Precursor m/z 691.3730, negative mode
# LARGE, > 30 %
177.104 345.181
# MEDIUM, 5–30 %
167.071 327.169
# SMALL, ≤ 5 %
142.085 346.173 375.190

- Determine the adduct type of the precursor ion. [2M-H]-
- Predicted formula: C19H26N2O4
- Record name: 1-({[4-(ethylcarbamoyl)-2-methylphenyl]carbamoyl}methyl)cyclohexane-1-carboxylic acid
- Canonical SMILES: CCNC(=O)c1ccc(NC(=O)CC2(C(=O)O)CCCCC2)c(C)c1
- Instrument: Bruker timsTOF Pro 2
- Collision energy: 40 eV
- CCS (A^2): 260.7
